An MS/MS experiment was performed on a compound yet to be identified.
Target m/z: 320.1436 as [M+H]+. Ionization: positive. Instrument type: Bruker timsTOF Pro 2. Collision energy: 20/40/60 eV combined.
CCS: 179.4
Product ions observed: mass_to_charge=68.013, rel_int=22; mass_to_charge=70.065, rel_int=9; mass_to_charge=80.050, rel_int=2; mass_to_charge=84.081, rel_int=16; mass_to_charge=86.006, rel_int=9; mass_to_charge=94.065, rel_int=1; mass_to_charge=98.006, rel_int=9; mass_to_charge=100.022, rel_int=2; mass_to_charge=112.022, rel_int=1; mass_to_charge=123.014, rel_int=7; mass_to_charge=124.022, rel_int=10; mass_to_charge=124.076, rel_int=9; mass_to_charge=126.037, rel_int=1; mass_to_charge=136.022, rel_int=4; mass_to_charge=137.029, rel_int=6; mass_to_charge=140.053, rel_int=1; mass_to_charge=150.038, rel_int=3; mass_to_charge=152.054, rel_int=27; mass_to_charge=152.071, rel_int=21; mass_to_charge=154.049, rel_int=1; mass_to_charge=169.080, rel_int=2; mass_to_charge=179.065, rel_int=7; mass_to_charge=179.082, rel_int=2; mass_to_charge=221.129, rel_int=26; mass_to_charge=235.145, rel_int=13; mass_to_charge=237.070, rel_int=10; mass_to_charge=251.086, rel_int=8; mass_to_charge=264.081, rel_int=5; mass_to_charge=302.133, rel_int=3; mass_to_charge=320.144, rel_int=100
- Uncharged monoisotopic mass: 319.1354
- Precursor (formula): C16H22N3O2S+
- Can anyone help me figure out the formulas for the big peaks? 221.129 C12H17N2O2+, 152.071 C8H10NO2+, 152.054 C8H10NS+, 84.081 C5H10N+, 68.013 C3H2NO+
- Looking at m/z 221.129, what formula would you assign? C12H17N2O2+
- Neutral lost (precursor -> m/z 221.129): C4H5NS
- Fingerprint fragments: 84.081 = tetrahydropyridinium (piperidine type)
- Candidate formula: C16H21N3O2S
- Calculate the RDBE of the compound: 8
- Which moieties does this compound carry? amide, piperidine, thiazole
- In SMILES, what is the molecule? CCC(C)c1cc(C(=O)N2CCCCC2c2nccs2)on1
